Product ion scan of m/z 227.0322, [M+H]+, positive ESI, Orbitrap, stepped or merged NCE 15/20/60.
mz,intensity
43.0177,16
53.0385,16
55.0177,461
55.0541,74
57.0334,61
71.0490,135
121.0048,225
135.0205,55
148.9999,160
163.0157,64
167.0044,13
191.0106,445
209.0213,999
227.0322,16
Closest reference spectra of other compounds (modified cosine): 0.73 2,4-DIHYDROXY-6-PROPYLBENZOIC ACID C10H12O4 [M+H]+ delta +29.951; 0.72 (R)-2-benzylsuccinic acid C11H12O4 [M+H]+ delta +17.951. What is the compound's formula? C6H11O7P. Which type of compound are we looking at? Dicarboxylic acids and derivatives. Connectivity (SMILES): O=C(O)CCC(CP(=O)(O)O)C(=O)O.
